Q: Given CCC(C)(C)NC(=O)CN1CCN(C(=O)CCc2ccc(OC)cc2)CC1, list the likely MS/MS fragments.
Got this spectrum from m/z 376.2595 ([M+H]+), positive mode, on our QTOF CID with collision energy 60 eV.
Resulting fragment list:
above 30% of base peak: [99.0919 [C5H11N2+]; 121.0653 [C8H9O+]]
5-30%: [70.0653 [C4H8N+]; 84.0682 [C4H8N2+]; 144.1140 [C6H14N3O+]]
below 5%: [77.0385 [C6H5+]; 78.0455 [C6H6+]; 91.0542 [C7H7+]; 135.0809 [C9H11O+]]
Ion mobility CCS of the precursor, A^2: 191.4
